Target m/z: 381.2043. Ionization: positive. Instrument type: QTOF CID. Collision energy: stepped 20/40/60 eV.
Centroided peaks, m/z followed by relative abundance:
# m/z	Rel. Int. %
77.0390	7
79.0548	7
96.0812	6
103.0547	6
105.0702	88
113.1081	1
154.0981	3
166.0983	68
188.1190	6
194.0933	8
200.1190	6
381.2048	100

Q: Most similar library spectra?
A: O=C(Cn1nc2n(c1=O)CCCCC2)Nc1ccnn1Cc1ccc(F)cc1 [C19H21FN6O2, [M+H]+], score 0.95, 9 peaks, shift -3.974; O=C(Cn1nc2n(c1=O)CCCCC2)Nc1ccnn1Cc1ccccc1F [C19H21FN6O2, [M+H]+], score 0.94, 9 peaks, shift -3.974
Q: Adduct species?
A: [M+H]+
Q: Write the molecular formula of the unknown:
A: C20H24N6O2
Q: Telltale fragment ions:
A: 77.0390 = phenyl
Q: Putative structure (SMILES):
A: c1ccc(C)cc1Cn1nccc1NC(=O)Cn1nc2n(c1=O)CCCCC2
